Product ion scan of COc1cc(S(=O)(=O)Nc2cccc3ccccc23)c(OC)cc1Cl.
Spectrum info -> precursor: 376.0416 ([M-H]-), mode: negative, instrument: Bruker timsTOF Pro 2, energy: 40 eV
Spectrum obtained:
pk 141.059 101 | pk 142.066 265 | pk 218.061 153 | pk 246.057 341 | pk 266.038 79 | pk 282.034 1000 | pk 330.001 134
Collision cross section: 182.2
